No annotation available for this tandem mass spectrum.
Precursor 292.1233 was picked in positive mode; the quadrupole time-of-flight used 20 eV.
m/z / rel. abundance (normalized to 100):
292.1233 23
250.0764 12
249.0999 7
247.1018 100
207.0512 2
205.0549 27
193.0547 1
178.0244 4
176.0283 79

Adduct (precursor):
[M+H]+
Which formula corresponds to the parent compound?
C13H17N5OS
Write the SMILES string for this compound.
CC(C)N(CC(N)=O)Cc1csc(-c2ncccn2)n1
